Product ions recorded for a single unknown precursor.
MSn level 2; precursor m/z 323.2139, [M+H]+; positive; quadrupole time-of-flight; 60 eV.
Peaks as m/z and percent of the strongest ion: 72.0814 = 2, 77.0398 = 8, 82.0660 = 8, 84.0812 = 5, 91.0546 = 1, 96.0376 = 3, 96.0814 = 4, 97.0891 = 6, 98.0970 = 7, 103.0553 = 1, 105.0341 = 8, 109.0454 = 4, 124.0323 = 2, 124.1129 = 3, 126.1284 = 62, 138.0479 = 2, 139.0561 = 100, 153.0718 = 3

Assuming [M+H]+, subtracting the adduct gives 323.2139 - 1.0073 = 322.2066 Da for the neutral.
Of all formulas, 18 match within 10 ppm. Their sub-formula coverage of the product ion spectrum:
C18H27FN2O2 +3.0 ppm, 100%
C18H30N2OS -3.9 ppm, 54%
C21H26N2O +6.5 ppm, 97%
C23H27F -9.5 ppm, 54%
Assigning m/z 109.0454 as C7H6F+ works for C18H27FN2O2; the same peak has no subformula in C21H26N2O.
best_formula=C18H27FN2O2 ppm_error=+3.0 rdbe=6
Which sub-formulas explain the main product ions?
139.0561 C8H8FO+, loss of C10H20N2O
126.1284 C8H16N+, loss of C10H12FNO2
105.0341 C7H5O+, loss of C11H23FN2O
98.0970 C6H12N+, loss of C12H16FNO2
82.0660 C5H8N+, loss of C13H20FNO2
Fragment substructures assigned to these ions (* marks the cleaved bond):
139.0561 *Cc1ccc(OC)c(F)c1
126.1284 *CC1CCN(CC)CC1
105.0341 *c1ccc(OC)c(*)c1
82.0660 *C1CCN(*)CC1
Compound: CCN1CCC(CNC(=O)CCc2ccc(OC)c(F)c2)CC1; Formula: C18H27FN2O2
